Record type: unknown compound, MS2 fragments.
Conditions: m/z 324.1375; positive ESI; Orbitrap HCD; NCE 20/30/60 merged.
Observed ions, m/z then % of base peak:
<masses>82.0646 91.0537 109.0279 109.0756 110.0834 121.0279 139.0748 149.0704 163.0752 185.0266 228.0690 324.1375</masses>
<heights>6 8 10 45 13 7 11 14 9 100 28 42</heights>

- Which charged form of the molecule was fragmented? [M+H]+
- Formula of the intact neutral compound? C15H21N3O3S
- Elucidated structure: CCOc1ccc(S(=O)(=O)N(C)Cc2cnn(C)c2C)cc1
